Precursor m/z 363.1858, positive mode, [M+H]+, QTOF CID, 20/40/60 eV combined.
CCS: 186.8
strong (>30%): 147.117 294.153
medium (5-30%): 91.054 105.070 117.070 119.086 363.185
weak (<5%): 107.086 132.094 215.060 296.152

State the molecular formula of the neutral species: C18H26N4O2S
Output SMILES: Cc1c(C)c(C)c(S(=O)(=O)N2CCCC(n3cncn3)C2)c(C)c1C
